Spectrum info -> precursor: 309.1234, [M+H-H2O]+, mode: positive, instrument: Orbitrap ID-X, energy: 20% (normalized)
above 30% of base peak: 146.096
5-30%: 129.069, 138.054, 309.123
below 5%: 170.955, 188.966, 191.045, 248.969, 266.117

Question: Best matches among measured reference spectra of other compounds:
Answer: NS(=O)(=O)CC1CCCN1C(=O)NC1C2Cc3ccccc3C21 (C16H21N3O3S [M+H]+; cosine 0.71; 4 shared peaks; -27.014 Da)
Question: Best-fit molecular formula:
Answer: C18H18N2O4
Question: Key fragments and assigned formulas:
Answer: 146.096 C10H12N+, 138.054 C7H8NO2+, 129.069 C10H9+
Question: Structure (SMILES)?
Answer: O=C(NCC1(O)CCc2ccccc21)Nc1ccc2c(c1)OCO2
